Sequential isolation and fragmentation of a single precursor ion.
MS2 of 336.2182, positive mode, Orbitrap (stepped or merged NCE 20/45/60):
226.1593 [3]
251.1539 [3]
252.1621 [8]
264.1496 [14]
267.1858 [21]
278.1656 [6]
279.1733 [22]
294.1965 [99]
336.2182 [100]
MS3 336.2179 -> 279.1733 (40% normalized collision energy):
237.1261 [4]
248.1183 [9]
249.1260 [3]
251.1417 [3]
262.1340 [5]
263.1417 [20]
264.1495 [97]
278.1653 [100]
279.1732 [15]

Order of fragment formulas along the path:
C20H26N5+ -(C2H5N2)-> C18H21N3+
adduct	[M+H]+
formula	C20H25N5
smiles	CC(C)(C)c1ccnc(-c2cc(C(C)(C)C)cc(C(N)=NC#N)n2)c1
